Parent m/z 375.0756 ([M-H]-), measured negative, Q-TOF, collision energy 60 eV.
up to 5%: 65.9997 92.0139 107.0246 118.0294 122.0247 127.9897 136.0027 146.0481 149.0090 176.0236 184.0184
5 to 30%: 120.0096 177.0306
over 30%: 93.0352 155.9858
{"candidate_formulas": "C18H17ClN2O5 (+0.7 ppm), C17H18ClN4O2P (-7.2 ppm), C18H16O9 (+9.2 ppm), C12H20ClF6O2P (+9.3 ppm); 166 CHNOPSFCl formulas within 10 ppm", "formula": "C18H17ClN2O5", "fragments": "177.0306 C8H5N2O3-, 155.9858 C6H3ClNO2-, 93.0352 C6H5O-", "rdbe": "11", "smiles": "O=C(COc1ccccc1)NCC(=O)Nc1cc2c(cc1Cl)OCCO2"}
